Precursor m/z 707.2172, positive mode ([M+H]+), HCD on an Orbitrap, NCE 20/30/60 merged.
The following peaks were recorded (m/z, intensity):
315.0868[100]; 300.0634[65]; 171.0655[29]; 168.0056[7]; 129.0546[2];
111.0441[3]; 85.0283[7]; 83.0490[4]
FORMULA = C33H38O17
SMILES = COc1ccc(-c2cc(=O)c3c(O)c(OC)c(OC4OC(COC5OC(C)C(O)C(OC(C)=O)C5OC(C)=O)C(O)C(O)C4O)cc3o2)cc1
NAME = Isolinariinn C
